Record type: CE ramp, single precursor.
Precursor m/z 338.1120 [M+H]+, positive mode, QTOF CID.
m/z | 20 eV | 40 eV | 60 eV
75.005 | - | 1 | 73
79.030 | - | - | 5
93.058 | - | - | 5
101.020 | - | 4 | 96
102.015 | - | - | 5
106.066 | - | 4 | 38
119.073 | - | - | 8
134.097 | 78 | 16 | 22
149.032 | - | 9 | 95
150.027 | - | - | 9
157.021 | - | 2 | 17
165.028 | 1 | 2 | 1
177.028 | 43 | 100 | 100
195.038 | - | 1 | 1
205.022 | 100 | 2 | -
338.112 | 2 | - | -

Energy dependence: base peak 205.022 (C7H4F3N2O2+) at low CE -> 177.028 (C6H4F3N2O+) at high CE.
1. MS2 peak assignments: 205.022 C7H4F3N2O2+; 177.028 C6H4F3N2O+; 157.021 C6H3F2N2O+; 149.032 C5H4F3N2+; 134.097 C9H12N+; 106.066 C7H8N+
2. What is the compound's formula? C16H14F3N3O2
3. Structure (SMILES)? CC1Cc2ccccc2N1C(=O)Cn1nc(C(F)(F)F)ccc1=O
